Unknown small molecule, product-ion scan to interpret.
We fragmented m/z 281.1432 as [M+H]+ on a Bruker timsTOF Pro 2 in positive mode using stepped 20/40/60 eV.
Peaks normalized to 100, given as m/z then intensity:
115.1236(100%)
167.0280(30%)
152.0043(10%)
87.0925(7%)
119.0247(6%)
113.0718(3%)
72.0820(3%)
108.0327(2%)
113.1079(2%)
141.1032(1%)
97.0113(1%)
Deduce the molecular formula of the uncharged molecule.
C13H20N4OS
Proposed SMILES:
CSc1cc(NC(=O)N2CCCN(C)CC2)ccn1
